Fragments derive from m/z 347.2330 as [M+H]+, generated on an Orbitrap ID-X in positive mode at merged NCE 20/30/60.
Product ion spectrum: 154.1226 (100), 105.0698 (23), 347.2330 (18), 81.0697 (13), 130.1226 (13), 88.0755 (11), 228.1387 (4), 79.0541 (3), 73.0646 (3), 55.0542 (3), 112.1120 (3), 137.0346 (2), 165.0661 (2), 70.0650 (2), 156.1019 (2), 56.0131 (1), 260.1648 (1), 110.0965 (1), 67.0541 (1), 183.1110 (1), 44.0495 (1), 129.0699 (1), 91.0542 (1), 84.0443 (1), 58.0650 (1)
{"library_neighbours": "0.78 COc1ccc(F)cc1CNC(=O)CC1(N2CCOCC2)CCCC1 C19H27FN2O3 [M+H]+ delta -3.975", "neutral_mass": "346.2256", "formula": "C20H30N2O3", "fragments": "154.1226 C9H16NO+; 105.0698 C8H9+; 81.0697 C6H9+", "groups": "amide, methoxy, tertiary amine, benzene ring, morpholine", "smiles": "COCc1cccc(CNC(=O)CC2(N3CCOCC3)CCCC2)c1"}
